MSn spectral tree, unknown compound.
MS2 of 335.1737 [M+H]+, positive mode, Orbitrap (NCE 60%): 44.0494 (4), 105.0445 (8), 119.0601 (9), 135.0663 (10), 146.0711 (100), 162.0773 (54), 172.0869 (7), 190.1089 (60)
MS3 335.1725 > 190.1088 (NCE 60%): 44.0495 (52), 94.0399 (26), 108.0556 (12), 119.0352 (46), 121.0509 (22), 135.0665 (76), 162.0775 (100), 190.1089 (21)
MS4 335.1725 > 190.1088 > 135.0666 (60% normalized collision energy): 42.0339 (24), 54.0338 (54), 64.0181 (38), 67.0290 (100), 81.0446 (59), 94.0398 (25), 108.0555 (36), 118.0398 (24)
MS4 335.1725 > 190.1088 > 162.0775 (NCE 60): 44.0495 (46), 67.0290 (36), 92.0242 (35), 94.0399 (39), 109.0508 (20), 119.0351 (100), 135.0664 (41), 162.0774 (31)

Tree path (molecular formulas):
C17H19N8+ -(C8H7N3)-> C9H12N5+ -(C3H5N)-> C6H7N4+
C17H19N8+ -(C8H7N3)-> C9H12N5+ -(C2H4)-> C7H8N5+
{"formula": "C17H18N8", "smiles": "c1(C#N)cccnc1N1CCN(c2ncnc3c2ncn3CC)CC1"}
